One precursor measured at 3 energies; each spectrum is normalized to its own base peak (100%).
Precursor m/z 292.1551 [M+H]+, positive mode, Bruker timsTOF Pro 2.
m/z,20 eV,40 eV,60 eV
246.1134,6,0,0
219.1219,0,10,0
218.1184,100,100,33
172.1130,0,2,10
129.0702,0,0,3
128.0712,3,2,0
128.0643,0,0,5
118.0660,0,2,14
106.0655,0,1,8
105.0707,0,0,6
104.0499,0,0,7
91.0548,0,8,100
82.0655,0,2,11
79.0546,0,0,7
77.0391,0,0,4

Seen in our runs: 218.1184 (C13H16NO2+) tops the low-energy scan, 91.0548 (C7H7+) tops the high-energy scan.
Question: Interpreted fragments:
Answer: 218.1184 C13H16NO2+, 118.0660 C8H8N+, 91.0548 C7H7+, 82.0655 C5H8N+
Question: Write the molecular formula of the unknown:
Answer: C16H21NO4
Question: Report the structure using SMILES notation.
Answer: CCOC(C(=O)N1CCC(C(=O)O)CC1)c1ccccc1
